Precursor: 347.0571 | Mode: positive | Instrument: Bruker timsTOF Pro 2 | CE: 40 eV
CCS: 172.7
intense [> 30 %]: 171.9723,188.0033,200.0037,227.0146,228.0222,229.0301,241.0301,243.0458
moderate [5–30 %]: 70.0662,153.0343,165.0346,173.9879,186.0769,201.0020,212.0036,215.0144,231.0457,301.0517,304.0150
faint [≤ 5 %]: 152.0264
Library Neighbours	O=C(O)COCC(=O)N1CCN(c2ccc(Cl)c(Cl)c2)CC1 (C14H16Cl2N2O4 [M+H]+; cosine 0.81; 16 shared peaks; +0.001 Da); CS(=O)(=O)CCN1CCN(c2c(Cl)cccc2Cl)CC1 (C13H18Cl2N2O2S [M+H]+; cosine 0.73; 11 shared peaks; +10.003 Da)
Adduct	[M+H]+
Neutral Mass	346.0487
Formula	C14H16Cl2N2O4
Fragments	243.0458 C11H13Cl2N2+, 229.0301 C10H11Cl2N2+, 200.0037 C9H8Cl2N+
Smiles	C1CN(c2ccc(Cl)cc2Cl)CCN1C(=O)COCC(=O)O
